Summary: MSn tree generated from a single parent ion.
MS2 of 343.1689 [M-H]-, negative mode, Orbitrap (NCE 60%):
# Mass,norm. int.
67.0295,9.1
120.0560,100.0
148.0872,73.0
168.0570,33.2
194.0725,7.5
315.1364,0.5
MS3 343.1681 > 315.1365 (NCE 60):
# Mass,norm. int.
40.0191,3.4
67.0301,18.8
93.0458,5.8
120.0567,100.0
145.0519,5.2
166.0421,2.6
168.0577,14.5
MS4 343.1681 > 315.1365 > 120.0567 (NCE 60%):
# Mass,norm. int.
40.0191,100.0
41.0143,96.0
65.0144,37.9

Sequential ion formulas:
C17H20FN6O- -(C2H4)-> C15H16FN6O- -(C9H10FN3O)-> C6H6N3-
formula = C17H21FN6O
smiles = Cc1nc(N2CCN(c3cc(C4CCC4)ncn3)CC2)[nH]c(=O)c1F
